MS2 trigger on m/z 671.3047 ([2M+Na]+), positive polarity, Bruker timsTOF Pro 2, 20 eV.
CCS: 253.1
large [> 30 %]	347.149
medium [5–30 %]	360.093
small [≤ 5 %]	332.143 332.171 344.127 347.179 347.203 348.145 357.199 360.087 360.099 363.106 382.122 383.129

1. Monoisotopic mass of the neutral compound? 324.1586
2. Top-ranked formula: C18H20N4O2
3. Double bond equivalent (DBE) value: 11
